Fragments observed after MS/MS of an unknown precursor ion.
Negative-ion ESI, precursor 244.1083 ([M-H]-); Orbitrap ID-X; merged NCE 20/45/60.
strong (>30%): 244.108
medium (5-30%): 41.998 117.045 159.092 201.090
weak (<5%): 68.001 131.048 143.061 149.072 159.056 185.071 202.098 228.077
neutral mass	245.1164
precursor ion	C13H14N3O2-
formula	C13H15N3O2
rdbe	8
smiles	CC(=O)Nc1ccc(C2=NNC(=O)CC2C)cc1
